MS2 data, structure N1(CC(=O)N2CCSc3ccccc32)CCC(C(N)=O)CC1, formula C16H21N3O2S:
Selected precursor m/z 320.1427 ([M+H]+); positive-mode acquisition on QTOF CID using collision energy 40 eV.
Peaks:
{"masses": [96.0810, 98.0603, 112.0761, 124.0764, 141.1029, 164.0534, 303.1161], "heights": [169, 154, 103, 181, 1000, 27, 29], "ann": ["C6H10N+", "C5H8NO+", "C6H10NO+", "C7H10NO+", "C7H13N2O+", "C9H10NS+", "C16H19N2O2S+"]}
CCS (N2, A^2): 176.0
